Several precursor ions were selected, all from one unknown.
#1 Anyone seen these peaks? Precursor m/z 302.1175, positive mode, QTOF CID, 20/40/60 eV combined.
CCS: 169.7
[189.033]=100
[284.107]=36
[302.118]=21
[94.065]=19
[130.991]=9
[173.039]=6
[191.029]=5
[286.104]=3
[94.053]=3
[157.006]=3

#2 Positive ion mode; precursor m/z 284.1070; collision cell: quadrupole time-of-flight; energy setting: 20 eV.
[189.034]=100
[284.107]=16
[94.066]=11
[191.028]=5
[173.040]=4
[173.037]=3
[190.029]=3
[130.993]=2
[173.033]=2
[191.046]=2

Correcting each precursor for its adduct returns 301.1102 from 302.1175 as [M+H]+, 301.1103 from 284.1070 as [M+H-H2O]+.
1. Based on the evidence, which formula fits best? C12H19N3O4S
2. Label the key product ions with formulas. from the [M+H]+ precursor, 284.107 C12H18N3O3S+; 189.033 C6H9N2O3S+; 173.039 C6H9N2O2S+; 130.991 C3H3N2O2S+; 94.065 C6H8N+
3. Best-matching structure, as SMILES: c1c(S(=O)(=O)N2CC(O)C3(CC3)C2)cnn1CCOC
